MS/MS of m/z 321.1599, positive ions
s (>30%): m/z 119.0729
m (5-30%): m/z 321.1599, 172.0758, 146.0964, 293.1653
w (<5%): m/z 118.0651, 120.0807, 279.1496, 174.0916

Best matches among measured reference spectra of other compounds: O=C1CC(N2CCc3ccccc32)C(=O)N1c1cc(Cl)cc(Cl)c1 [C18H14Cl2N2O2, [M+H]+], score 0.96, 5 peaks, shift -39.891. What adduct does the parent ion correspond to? [M+H]+. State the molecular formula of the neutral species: C20H20N2O2. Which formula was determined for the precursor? C20H21N2O2+. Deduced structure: c1cccc2c1CCN2C1CC(=O)N(c2ccccc2CC)C1=O. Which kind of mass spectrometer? Orbitrap ID-X. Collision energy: NCE 30.
